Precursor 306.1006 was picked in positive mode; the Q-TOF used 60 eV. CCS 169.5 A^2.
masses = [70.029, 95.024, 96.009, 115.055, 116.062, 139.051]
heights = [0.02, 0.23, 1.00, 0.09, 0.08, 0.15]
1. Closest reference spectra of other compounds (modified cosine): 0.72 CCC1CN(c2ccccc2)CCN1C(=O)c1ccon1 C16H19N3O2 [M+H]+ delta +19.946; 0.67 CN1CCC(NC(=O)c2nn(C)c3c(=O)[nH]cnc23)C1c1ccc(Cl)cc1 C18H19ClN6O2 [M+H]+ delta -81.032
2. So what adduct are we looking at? [M+H]+
3. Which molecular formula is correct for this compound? C15H16ClN3O2
4. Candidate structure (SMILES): O=C(NCCN1CCc2c(Cl)cccc2C1)c1ccon1
